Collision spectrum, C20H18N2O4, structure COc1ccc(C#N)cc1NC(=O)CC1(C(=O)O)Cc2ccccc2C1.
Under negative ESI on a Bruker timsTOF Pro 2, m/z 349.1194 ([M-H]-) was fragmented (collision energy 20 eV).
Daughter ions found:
132.0326 <43.2>, 147.0561 <62.8>, 157.0657 <17.9>, 183.0447 <3.4>, 201.0561 <100.0>, 273.1020 <6.7>, 305.1289 <4.2>, 331.1074 <5.5>, 349.1193 <54.0>
Collision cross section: 196.0
